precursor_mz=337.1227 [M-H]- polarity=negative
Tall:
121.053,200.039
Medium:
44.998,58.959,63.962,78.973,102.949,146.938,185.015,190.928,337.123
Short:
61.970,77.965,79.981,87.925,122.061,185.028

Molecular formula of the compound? C16H22N2O4S. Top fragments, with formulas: 200.039 C8H10NO3S-, 185.028 C8H9O3S-, 185.015 C7H7NO3S-, 121.053 C7H7NO-, 78.973 HNO2S-, 63.962 O2S-. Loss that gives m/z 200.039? C8H11NO. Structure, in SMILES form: COc1ccc(S(=O)(=O)NCCC(O)c2cccn2C)c(C)c1. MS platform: Orbitrap ID-X, MSn scans merged into one pseudo-MS2. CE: stepped or merged NCE 20/40/45/60.
